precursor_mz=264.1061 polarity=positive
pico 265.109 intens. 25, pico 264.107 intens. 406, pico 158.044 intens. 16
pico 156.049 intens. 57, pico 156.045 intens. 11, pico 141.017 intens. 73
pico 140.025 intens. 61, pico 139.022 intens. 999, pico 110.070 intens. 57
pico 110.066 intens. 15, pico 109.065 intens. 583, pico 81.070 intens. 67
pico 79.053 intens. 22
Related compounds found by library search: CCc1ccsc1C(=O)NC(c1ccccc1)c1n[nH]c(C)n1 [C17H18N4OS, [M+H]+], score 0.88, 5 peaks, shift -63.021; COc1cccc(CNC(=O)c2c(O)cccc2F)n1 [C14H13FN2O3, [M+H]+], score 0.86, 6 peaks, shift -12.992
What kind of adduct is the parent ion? [M+H-H2O]+
Monoisotopic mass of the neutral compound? 281.1086
Formulas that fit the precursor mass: C11H20FNO4S (-1.1 ppm), C14H19NO3S (+2.9 ppm), C11H18ClF2N3O (-4.5 ppm), C12H16FN5S (-5.9 ppm); 20 CHNOPSFCl formulas within 10 ppm
What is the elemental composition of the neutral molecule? C14H19NO3S
Exercise: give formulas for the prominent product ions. 156.049 C7H10NOS+, 139.022 C7H7OS+, 109.065 C7H9O+, 81.070 C6H9+
Identify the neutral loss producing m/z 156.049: C7H8O
Which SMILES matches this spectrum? CCc1ccsc1C(=O)NC1CCCCC1C(=O)O
Which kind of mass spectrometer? Bruker timsTOF Pro 2
Collision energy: 20 eV
Collision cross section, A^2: 157.7
